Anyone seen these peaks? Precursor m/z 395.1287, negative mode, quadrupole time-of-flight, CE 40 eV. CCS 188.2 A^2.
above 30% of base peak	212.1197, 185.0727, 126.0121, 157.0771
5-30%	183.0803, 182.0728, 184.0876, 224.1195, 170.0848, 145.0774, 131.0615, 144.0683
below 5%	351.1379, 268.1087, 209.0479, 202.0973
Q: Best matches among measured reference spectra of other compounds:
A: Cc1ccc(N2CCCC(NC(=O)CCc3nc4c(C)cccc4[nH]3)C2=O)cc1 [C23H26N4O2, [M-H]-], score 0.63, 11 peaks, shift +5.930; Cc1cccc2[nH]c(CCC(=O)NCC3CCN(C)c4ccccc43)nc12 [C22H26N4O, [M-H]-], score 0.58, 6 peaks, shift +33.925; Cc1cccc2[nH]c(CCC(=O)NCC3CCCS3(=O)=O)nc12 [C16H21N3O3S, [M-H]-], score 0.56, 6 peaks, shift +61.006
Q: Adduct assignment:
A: [M-H]-
Q: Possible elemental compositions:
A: C21H21ClN4O2 (+1.7 ppm), C16H29O7PS (-3.0 ppm), C13H25ClF4N4OS (-3.5 ppm), C21H18F2N4O2 (-9.6 ppm); 161 CHNOPSFCl formulas within 10 ppm
Q: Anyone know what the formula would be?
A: C21H21ClN4O2
Q: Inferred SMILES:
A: O=C(CCc1nc2c(C)cccc2[nH]1)NC1CCN(c2cccc(Cl)c2)C1=O
Q: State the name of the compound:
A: N-[1-(3-chlorophenyl)-2-oxopyrrolidin-3-yl]-3-(4-methyl-1H-1,3-benzodiazol-2-yl)propanamide
